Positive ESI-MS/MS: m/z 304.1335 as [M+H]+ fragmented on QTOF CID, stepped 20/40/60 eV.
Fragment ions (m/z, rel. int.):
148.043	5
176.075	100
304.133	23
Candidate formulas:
C7H16F3N7O3 (-1.5 ppm), C10H15F2N7O2 (+2.3 ppm), C12H21N3O4S (+3.1 ppm), C9H19F2N3O6 (+6.7 ppm); 37 CHNOPSFCl formulas within 10 ppm
State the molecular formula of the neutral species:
C12H21N3O4S
Structure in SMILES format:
C(=O)(CN(CC)C1CCS(=O)(=O)C1)N1CCNC(=O)C1
